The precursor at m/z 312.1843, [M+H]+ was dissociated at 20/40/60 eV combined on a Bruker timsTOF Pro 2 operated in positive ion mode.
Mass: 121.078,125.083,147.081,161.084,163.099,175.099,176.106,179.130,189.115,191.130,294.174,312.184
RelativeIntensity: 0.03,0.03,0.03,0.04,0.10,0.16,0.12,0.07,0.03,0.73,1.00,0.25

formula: C14H22FN5O2
smiles: CN(C)c1nnc(C2CC(O)C(CNC(=O)C3(F)CC3)C2)[nH]1
